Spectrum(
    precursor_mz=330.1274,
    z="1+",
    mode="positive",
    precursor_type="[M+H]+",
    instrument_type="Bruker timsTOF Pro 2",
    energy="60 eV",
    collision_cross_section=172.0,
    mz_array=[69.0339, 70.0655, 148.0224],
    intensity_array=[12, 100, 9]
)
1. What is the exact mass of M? 329.1198
2. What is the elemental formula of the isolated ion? C17H20N3O2S+
3. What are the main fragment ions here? 148.0224 C8H6NS+; 70.0655 C4H8N+; 69.0339 C4H5O+
4. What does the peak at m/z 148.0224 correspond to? C8H6NS+
5. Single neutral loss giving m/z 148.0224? C9H14N2O2
6. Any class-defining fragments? 70.0655 = pyrrolinium (proline/pyrrolidine immonium)
7. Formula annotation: C17H19N3O2S
8. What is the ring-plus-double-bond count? 10
9. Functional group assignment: amide; benzene ring; pyrrolidine; thiazole
10. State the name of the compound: N-[(1,3-benzothiazol-2-yl)methyl]-1-cyclopropanecarbonylpyrrolidine-2-carboxamide
11. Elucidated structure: O=C(NCc1nc2ccccc2s1)C1CCCN1C(=O)C1CC1
